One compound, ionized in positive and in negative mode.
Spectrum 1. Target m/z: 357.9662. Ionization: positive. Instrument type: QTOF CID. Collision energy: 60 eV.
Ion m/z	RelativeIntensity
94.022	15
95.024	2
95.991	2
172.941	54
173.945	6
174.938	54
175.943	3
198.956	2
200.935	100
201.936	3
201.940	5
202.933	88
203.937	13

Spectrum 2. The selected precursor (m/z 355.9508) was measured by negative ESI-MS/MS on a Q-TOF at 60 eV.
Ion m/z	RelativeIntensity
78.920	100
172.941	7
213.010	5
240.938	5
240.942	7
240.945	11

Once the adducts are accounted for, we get 356.9589 from 357.9662 as [M+H]+, 356.9581 from 355.9508 as [M-H]-.
FORMULA	C12H9BrFN3O2S
FRAGMENTS	from the [M-H]- precursor, 172.941 C6H3BrF-, 78.920 Br-
SMILES	NC(=O)Cc1csc(NC(=O)c2cc(Br)ccc2F)n1
